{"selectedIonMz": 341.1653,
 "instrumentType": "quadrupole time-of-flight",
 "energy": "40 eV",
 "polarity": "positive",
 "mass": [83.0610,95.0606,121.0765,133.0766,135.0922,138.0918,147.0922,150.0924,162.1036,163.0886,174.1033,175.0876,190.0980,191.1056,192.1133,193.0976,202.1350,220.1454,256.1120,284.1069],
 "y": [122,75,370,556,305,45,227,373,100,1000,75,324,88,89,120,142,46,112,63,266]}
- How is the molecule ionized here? [M+H]+
- Assign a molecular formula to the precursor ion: C15H25N4O3S+
- Peak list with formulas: 175.0876 C10H11N2O+; 163.0886 C6H15N2OS+; 150.0924 C9H12NO+; 133.0766 C8H9N2+; 121.0765 C7H9N2+
- What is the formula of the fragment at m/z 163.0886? C6H15N2OS+
- Anyone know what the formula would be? C15H24N4O3S
- Which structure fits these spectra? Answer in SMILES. C1(CNS(=O)(=O)CC)CCC(=O)N(C2CC2)C1c1nccn1C
